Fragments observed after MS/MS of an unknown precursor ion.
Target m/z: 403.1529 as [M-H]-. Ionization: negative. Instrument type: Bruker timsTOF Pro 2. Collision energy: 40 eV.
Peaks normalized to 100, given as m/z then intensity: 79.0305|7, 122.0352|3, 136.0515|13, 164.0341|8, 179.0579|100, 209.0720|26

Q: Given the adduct [M-H]-, what is the neutral mass? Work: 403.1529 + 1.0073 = 404.1602 Da.
formula_candidates=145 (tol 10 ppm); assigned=C21H20N6O3; error=+1.2 ppm; rdbe=15
Fragments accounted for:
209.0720 C13H9N2O-, loss of C8H10N4O2
179.0579 C7H7N4O2-, loss of C14H12N2O
Final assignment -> 2-(1,3-dimethyl-2,6-dioxo-2,3,6,7-tetrahydro-1H-purin-7-yl)-N-[4-(phenylamino)phenyl]acetamide, C21H20N6O3, Cn1c(=O)c2c(ncn2CC(=O)Nc2ccc(Nc3ccccc3)cc2)n(C)c1=O
